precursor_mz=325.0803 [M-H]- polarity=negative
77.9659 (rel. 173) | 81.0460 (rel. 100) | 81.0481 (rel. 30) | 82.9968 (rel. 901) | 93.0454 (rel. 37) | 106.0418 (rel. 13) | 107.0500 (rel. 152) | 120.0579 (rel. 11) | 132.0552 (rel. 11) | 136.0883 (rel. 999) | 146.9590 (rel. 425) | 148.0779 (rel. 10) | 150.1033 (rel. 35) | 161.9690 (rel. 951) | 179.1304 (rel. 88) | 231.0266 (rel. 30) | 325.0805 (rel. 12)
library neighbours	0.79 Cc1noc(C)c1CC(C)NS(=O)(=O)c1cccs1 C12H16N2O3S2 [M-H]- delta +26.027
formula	C13H18N4O2S2
smiles	O=S(=O)(c1cccs1)N1CCN(CC)C(c2ncc[nH]2)C1
instrument	Bruker timsTOF Pro 2
collision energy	40 eV
ccs	169.4
